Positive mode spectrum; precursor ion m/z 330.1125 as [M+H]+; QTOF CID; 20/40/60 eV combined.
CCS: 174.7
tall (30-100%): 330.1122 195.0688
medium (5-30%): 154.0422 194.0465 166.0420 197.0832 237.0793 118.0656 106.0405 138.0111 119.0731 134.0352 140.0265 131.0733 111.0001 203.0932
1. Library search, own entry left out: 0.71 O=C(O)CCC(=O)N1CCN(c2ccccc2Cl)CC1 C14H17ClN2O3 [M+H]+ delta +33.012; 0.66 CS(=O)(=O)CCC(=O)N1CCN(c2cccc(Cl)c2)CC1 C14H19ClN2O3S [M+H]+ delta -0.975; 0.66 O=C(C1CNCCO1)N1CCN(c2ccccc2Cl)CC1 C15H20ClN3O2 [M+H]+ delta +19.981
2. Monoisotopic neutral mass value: 329.1043
3. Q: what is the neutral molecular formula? C16H16ClN5O
4. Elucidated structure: N#Cc1nccn1CC(=O)N1CCN(c2cccc(Cl)c2)CC1
5. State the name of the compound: 1-{2-[4-(3-chlorophenyl)piperazin-1-yl]-2-oxoethyl}-1H-imidazole-2-carbonitrile
